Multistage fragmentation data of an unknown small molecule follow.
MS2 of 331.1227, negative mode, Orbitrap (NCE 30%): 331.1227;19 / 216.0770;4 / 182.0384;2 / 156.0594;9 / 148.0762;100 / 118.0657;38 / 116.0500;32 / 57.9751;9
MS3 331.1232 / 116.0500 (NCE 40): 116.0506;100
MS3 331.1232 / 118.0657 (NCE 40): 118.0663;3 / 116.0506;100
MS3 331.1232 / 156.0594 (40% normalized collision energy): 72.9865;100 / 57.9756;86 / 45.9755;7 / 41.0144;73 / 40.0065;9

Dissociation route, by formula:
C16H19N4O2S-, minus C8H13N3O2S gives C8H6N-
C16H19N4O2S-, minus C8H11N3O2S gives C8H8N-
C16H19N4O2S-, minus C10H9NO2 gives C6H10N3S-
1. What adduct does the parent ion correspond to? [M-H]-
2. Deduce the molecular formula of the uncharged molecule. C16H20N4O2S
3. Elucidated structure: c1ccc2c(c1)N(C(=O)Nc1nnc(CCCC)s1)CC2CO
